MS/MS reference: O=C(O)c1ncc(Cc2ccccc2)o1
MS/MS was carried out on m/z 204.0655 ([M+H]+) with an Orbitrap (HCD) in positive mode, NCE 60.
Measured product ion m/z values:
peak_mz 91.0538; relInt 1.00; label C7H7+
peak_mz 95.0488; relInt 0.05
peak_mz 103.0539; relInt 0.23
peak_mz 115.0539; relInt 0.07
peak_mz 116.0491; relInt 0.05
peak_mz 117.0570; relInt 0.08
peak_mz 130.0648; relInt 0.08; label C9H8N+
peak_mz 131.0487; relInt 0.03
